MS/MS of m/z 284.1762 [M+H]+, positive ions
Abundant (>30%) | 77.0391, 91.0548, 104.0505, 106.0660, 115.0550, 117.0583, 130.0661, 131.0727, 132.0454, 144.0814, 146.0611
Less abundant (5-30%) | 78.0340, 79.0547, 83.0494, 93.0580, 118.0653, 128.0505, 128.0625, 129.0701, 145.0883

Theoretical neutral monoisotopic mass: 283.1685
Which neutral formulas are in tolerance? C9H23ClFN7 (+0.6 ppm), C17H21N3O (+1.6 ppm), C16H26ClNO (-4.8 ppm), C10H26N3O4P (+10.0 ppm); 15 CHNOPSFCl formulas within 10 ppm
Deduce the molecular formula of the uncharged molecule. C17H21N3O
Q: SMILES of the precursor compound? Cc1cc(C)n(Cc2cccc(NC(=O)C3CC3C)c2)n1
MS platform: Bruker timsTOF Pro 2
CE: 60 eV
Collision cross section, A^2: 167.2
